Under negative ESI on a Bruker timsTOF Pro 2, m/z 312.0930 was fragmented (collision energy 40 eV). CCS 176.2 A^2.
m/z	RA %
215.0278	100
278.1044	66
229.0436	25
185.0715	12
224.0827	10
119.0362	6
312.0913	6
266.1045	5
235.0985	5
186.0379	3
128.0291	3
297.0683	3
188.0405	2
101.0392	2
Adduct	[M-H]-
Formula	C15H15N5OS
Smiles	Cc1c(-c2ccccc2)[nH]c(SCc2ncnn2C)nc1=O
